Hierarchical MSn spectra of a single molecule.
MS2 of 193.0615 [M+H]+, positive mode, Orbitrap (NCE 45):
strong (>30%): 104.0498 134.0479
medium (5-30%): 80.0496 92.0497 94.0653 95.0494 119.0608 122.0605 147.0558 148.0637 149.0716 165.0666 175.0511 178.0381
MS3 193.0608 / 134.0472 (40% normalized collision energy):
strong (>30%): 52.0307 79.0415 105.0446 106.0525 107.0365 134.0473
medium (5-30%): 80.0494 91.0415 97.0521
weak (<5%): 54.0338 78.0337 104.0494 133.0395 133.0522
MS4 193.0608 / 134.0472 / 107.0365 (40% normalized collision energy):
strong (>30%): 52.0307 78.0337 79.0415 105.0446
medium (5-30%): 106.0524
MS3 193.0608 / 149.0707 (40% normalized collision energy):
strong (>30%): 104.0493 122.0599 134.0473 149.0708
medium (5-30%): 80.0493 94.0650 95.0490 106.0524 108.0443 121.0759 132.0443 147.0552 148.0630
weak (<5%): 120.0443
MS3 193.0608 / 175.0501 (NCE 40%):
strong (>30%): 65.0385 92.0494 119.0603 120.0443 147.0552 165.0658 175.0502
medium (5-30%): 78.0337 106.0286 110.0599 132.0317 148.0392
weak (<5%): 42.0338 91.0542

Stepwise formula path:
C9H9N2O3+, minus C2H3O2 gives C7H6N2O+, minus CHN gives C6H5NO+
C9H9N2O3+, minus CO2 gives C8H9N2O+
C9H9N2O3+, minus H2O gives C9H7N2O2+
- What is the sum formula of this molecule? C9H8N2O3
- Identify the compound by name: 7-hydroxy-1-methyl-1H-indazole-5-carboxylic acid
- Identify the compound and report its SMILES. Cn1ncc2cc(C(=O)O)cc(O)c21
